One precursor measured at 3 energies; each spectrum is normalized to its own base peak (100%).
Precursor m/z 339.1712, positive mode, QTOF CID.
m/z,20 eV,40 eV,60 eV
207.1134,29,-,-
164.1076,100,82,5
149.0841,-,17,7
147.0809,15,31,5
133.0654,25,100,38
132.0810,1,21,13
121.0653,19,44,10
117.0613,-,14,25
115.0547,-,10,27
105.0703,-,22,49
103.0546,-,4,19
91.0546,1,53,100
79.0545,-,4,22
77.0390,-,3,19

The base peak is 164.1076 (C10H14NO+) when the collision energy is low and 91.0546 (C7H7+) when it is high.
Which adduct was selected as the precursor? [M+H]+. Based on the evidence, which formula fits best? C20H22N2O3. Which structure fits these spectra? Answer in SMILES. COc1ccccc1C1CC1NC(=O)NC1c2ccccc2CC1O.
